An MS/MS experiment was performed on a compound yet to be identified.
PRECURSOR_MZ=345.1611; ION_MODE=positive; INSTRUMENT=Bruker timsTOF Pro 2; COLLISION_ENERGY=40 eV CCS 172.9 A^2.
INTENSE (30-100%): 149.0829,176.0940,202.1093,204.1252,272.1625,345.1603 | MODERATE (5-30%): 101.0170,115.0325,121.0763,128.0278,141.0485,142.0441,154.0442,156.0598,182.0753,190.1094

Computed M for [M+H]+: 345.1611 - 1.0073 = 344.1538
Neutral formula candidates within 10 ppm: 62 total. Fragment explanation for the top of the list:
C12H21FN8OS -1.4 ppm, 100%
C15H20N8S +1.9 ppm, 100%
C14H24N4O4S +5.8 ppm, 100%
Parsimony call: C15H20N8S (+1.9 ppm, RDBE 10) beats C14H24N4O4S, which covers the fragments equally but needs more heteroatom kinds.
Diagnostic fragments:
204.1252 C10H14N5+, loss of C5H7N3S
202.1093 C10H12N5+, loss of C5H9N3S
182.0753 C8H12N3S+, loss of C7H9N5
176.0940 C8H10N5+, loss of C7H11N3S
149.0829 C7H9N4+, loss of C8H12N4S
The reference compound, CCc1nnc2ccc(N3CCCN(c4nc(C)ns4)CC3)nn12, has the formula C15H20N8S.
